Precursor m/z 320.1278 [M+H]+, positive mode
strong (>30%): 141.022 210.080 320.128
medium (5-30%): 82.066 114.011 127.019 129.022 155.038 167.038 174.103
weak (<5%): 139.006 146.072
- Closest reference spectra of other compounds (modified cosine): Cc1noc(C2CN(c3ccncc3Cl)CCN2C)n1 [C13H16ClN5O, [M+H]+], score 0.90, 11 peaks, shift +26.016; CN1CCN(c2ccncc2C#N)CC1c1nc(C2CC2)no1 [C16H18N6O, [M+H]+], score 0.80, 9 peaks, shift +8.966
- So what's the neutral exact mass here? 319.1200
- Candidate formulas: C15H18ClN5O (+1.7 ppm), C13H22NO6P (+6.4 ppm), C12H18FN3O6 (+8.0 ppm); 49 CHNOPSFCl formulas within 10 ppm
- Neutral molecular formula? C15H18ClN5O
- Give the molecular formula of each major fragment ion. 210.080 C10H13ClN3+, 174.103 C10H12N3+, 167.038 C8H8ClN2+, 155.038 C7H8ClN2+, 141.022 C6H6ClN2+, 129.022 C5H6ClN2+, 114.011 C5H5ClN+, 82.066 C5H8N+
- The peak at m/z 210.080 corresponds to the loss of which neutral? C5H6N2O
- double_bond_equivalents: 9
- Identify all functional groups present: tertiary amine; pyridine; piperazine; aryl chloride
- Inferred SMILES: CN1CCN(c2ccncc2Cl)CC1c1nc(C2CC2)no1
- Instrument: Bruker timsTOF Pro 2
- Energy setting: stepped 20/40/60 eV
- CCS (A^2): 171.3
